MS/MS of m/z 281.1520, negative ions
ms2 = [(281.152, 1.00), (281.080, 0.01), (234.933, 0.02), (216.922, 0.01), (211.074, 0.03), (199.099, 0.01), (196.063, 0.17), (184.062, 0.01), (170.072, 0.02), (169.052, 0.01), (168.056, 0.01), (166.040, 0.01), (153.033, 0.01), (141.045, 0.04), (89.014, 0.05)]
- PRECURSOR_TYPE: [M-H]-
- Formula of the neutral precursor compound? C15H18N6
- Groups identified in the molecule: pyridine
- SMILES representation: CCC(CC)Nc1ccc2nnc(-c3ccccn3)n2n1
- MS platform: Orbitrap ID-X
- Which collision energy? stepped or merged NCE 20/45/60
